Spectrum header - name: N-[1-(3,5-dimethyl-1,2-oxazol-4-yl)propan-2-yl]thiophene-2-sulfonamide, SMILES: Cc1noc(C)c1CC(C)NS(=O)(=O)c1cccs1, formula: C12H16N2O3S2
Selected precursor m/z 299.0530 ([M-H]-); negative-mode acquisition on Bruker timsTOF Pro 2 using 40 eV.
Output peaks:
m/e	norm. int.	ion
187.984	41	C6H6NO2S2-
161.969	65	C4H4NO2S2-
146.958	50	C4H3O2S2-
110.061	18	C6H8NO-
97.012	6
82.997	100	C4H3S-
77.966	29	NO2S-
69.035	7
